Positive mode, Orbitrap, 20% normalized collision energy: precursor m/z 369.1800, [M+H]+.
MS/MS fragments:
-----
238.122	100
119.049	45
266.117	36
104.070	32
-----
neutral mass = 368.1736
precursor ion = C21H25N2O4+
formula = C21H24N2O4
rdbe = 11
groups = ester; amide; methoxy; benzene ring
smiles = COC(=O)CCNC(=O)C(Cc1ccccc1)NC(=O)c1ccc(C)cc1
